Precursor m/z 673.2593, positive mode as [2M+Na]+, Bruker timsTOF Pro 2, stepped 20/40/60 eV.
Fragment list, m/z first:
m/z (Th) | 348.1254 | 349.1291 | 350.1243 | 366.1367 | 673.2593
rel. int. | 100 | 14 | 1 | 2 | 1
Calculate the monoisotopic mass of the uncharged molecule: 325.1348. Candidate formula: C16H23NO4S. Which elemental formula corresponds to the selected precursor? C32H46N2NaO8S2+.
